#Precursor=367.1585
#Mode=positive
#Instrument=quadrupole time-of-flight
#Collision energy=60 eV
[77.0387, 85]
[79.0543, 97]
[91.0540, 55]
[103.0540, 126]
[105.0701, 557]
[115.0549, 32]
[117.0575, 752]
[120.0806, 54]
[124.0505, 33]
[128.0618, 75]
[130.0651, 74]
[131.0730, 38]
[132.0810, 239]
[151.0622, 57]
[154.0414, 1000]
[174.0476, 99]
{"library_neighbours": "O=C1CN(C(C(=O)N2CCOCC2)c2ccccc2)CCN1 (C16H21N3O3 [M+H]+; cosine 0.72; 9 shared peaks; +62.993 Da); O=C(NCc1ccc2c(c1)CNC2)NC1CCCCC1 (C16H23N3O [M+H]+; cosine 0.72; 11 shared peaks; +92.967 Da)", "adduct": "[M+H]+", "neutral_mass": "366.1503", "formula": "C17H20F2N4O3", "smiles": "Cn1cc(NC(=O)NCC2(c3ccccc3)COCCO2)c(C(F)F)n1"}
